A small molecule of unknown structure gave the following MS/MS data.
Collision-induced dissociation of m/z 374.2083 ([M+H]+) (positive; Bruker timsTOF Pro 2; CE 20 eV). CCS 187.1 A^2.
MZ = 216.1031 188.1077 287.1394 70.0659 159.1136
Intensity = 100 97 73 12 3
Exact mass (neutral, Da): 373.2002
Formula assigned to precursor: C20H28N3O4+
For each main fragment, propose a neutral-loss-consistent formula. 287.1394 C16H19N2O3+; 216.1031 C13H14NO2+; 188.1077 C12H14NO+
Composition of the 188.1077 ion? C12H14NO+
Annotated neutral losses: C4H9NO (morpholine) to 287.1394
Indicative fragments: 70.0659 = pyrrolinium (proline/pyrrolidine immonium)
What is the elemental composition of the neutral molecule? C20H27N3O4
Degrees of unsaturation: 9
Groups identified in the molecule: amide; benzene ring; morpholine; pyrrolidine
Give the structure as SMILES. CN(CC(=O)N1CCOCC1)C(=O)C1CCCN1C(=O)Cc1ccccc1
